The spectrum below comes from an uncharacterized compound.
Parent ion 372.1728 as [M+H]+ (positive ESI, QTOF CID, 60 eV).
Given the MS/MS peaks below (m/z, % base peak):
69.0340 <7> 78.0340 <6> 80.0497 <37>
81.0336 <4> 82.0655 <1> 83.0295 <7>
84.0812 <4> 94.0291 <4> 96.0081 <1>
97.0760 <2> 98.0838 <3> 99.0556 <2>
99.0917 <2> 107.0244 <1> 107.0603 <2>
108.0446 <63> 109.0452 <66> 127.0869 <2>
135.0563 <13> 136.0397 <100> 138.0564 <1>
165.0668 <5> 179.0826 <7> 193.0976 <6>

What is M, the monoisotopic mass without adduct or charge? 371.1645. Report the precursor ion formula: C20H23FN3O3+. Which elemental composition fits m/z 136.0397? C7H6NO2+. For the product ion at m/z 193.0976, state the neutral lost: C10H10FNO. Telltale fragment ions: 109.0452 = fluorobenzyl. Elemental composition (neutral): C20H22FN3O3. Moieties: amide, benzene ring, aryl fluoride. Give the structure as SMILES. C(=O)(Cc1cccc(F)c1)N1CCCN(C(=O)c2ncoc2C2CC2)CC1.
